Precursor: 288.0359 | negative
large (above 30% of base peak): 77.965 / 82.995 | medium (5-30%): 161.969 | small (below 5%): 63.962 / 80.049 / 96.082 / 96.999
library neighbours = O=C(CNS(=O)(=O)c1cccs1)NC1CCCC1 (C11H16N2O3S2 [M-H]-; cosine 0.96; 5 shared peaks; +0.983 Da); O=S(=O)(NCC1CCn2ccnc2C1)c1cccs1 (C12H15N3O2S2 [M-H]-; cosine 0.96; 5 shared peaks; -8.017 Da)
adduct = [M-H]-
neutral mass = 289.0442
formula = C11H15NO4S2
fragments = 161.969 C4H4NO2S2-, 82.995 C4H3S-, 77.965 NO2S-
smiles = C1CC(NS(=O)(=O)c2cccs2)CC1CC(=O)O
instrument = Bruker timsTOF Pro 2
collision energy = 60 eV
ccs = 170.6
